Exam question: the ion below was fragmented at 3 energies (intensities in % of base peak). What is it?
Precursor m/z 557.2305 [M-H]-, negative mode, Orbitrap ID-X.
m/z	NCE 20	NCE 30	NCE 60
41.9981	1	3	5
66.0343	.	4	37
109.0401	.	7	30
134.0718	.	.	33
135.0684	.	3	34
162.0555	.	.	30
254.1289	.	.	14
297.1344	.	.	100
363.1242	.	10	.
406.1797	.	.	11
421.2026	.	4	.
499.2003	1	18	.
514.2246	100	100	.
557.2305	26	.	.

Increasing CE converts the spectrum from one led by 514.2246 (C29H29FN5O3-) to one led by 297.1344 (C16H17N4O2-).
{"fragments": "514.2246 C29H29FN5O3-, 297.1344 C16H17N4O2-, 254.1289 C15H16N3O-, 162.0555 C9H8NO2-, 134.0718 C7H8N3-, 109.0401 C5H5N2O-, 66.0343 C4H4N-", "formula": "C30H31FN6O4", "smiles": "[nH]1cccc1C(=O)N1Cc2c(C(=O)Nc3cc(C)c(OC)c(C)c3)nn(Cc3ccc(F)cc3)c2C(C)(C(N)=O)C1"}
